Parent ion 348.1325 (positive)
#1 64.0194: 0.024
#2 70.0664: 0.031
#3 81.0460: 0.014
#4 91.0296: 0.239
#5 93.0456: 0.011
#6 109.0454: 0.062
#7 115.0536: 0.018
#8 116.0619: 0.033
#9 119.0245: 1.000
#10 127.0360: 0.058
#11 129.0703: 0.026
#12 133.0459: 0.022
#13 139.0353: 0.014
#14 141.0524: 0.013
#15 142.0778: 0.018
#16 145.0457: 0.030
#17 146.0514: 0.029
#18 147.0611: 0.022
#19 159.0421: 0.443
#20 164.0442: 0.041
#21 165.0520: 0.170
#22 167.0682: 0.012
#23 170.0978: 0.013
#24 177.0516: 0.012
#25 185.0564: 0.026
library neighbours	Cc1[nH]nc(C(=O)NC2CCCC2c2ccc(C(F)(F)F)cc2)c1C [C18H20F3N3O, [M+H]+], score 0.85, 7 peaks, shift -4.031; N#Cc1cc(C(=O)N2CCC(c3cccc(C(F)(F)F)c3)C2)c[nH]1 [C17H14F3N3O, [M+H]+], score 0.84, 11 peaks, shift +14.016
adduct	[M+H]+
candidate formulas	C18H16F3N3O (+1.9 ppm), C15H25NO4S2 (+7.8 ppm), C17H24ClF2NS (-9.7 ppm); 71 CHNOPSFCl formulas within 10 ppm
formula	C18H16F3N3O
smiles	N#Cc1cc(C(=O)N2CCCC(c3cccc(C(F)(F)F)c3)C2)c[nH]1
instrument	Bruker timsTOF Pro 2
collision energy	60 eV
ccs	258.2
